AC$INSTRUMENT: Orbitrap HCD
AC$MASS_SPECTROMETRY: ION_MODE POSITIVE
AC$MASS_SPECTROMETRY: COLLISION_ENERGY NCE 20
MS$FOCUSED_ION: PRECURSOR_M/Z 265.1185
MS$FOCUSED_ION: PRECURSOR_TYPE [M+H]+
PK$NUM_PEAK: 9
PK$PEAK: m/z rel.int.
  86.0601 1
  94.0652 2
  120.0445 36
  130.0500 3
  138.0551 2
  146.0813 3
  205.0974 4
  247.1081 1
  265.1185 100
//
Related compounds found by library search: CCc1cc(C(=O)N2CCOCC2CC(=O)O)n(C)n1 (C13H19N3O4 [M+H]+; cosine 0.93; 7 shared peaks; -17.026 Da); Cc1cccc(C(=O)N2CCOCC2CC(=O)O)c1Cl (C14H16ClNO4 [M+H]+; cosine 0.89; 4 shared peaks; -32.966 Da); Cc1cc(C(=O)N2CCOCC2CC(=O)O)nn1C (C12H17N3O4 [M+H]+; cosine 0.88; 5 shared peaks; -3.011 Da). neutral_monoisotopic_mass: 264.1110. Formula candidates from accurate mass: C13H16N2O4 (+0.8 ppm), C13H22ClFS (-1.0 ppm), C10H17FN2O5 (-3.5 ppm), C14H12N6 (-4.2 ppm), C7H17N6O3P (+4.7 ppm); 7 CHNOPSFCl formulas within 5 ppm. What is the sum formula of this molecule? C13H16N2O4. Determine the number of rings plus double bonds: 7. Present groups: carboxylic acid, amide, pyridine, morpholine. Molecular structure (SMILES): O=C(O)CC1COCCN1C(=O)Cc1ccncc1.
